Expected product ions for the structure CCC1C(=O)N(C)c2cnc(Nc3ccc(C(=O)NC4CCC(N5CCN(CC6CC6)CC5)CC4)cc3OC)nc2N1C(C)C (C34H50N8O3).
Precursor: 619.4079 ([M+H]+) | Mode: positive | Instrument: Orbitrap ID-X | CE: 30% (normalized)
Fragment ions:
619.4070 (7, C34H51N8O3+), 479.2761 (100, C26H35N6O3+), 437.2301 (3, C23H29N6O3+), 382.1876 (11, C20H24N5O3+), 356.2078 (5, C19H26N5O2+), 221.2011 (4, C14H25N2+), 141.1383 (8, C8H17N2+)
